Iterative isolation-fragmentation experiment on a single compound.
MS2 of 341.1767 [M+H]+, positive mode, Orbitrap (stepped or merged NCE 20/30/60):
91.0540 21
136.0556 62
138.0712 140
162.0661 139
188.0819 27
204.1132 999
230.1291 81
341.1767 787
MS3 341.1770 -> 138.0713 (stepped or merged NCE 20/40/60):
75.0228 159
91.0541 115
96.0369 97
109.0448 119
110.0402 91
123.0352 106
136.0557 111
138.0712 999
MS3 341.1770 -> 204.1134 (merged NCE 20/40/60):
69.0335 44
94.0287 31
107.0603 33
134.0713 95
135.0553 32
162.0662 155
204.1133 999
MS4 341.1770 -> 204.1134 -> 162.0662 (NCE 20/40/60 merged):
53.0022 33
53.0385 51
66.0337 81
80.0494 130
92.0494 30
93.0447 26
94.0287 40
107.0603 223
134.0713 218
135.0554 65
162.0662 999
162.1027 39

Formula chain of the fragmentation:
C19H22FN4O+ -(C11H13N3O)-> C8H9FN+
C19H22FN4O+ -(C8H8FN)-> C11H14N3O+ -(C3H6)-> C8H8N3O+
Suggest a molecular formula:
C19H21FN4O
Structure, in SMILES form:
CC1CC(=O)c2cnc(N3CCN(c4ccc(F)cc4)CC3)nc2C1
